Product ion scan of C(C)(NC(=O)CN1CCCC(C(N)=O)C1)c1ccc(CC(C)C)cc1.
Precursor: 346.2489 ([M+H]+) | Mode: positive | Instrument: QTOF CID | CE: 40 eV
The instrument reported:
picco 84.081: 4
picco 91.054: 5
picco 98.060: 6
picco 105.070: 15
picco 112.076: 5
picco 117.070: 3
picco 119.086: 38
picco 124.076: 20
picco 141.103: 51
picco 152.071: 7
picco 161.133: 100
picco 186.124: 3
Ion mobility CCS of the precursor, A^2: 196.2
